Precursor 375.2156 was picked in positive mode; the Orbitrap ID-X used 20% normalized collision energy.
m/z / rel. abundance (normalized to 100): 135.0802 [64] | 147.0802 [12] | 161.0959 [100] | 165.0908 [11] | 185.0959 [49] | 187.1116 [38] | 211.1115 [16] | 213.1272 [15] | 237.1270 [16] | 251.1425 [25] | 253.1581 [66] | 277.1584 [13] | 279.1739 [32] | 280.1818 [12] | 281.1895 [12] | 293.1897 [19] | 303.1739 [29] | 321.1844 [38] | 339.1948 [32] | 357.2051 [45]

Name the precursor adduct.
[M+H]+
Proposed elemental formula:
C22H30O5
Which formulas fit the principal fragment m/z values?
253.1581 C18H21O+; 161.0959 C11H13O+; 135.0802 C9H11O+
RDBE:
8
What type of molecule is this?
Hydroxysteroids
Contained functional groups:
ketone, alcohol, steroid-type tetracycle
SMILES:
C1(=O)C=CC2(C)C(=C1)C(C)CC1C2C(O)CC2(C)C1CCC2(O)C(=O)CO
Name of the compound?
methylprednisolone
